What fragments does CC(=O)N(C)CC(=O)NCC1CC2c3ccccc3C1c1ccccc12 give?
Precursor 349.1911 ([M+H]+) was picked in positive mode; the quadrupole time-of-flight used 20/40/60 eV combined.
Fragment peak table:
86.060; 31 (C4H8NO+) / 114.056; 100 (C5H8NO2+) / 178.078; 7 (C14H10+) / 219.117; 4 (C17H15+) / 236.144; 4 (C17H18N+) / 307.181; 3 (C20H23N2O+) / 349.191; 2 (C22H25N2O2+)
CCS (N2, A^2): 184.7
